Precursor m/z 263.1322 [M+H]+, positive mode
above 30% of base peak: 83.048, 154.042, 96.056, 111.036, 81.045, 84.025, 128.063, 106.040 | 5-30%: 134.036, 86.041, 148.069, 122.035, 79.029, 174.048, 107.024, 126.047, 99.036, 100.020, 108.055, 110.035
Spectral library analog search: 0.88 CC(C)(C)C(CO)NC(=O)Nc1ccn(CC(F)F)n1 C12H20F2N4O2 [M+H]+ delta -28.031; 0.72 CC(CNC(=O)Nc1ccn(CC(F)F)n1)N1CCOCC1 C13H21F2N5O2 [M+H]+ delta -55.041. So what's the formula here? C10H16F2N4O2. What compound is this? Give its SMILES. C(=O)(Nc1ccn(CC(F)F)n1)NC(CC)CO. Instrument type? Bruker timsTOF Pro 2. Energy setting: 60 eV. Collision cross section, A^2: 155.3.
